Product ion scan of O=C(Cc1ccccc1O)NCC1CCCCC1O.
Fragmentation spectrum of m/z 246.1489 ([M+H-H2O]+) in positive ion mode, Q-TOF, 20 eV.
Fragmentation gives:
95.086 16
107.049 18
112.112 70
135.044 10
152.071 11
164.070 5
246.149 100
Ion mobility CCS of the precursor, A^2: 156.2
